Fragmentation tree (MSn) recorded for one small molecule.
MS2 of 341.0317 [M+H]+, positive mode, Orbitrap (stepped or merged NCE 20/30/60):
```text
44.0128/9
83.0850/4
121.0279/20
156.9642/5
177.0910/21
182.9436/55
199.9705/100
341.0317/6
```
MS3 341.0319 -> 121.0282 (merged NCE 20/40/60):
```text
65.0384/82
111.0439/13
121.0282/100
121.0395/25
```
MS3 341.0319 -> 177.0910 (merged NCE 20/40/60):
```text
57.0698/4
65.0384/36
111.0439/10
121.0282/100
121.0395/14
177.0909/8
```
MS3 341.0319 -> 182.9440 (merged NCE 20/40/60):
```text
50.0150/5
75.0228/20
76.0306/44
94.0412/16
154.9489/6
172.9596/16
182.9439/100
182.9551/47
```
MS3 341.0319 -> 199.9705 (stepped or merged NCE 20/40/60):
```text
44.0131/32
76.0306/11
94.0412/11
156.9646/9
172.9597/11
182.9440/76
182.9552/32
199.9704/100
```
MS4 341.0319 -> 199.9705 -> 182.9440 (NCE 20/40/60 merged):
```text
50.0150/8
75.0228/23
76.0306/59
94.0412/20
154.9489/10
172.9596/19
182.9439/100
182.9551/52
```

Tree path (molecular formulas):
C14H18BrN2OS+ -(C7H14N2S)-> C7H4BrO+
C14H18BrN2OS+ -(C7H11NS)-> C7H7BrNO+ -(H3N)-> C7H4BrO+
1. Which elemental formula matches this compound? C14H17BrN2OS
2. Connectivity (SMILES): O=C(NC(=S)NC1CCCCC1)c1ccccc1Br
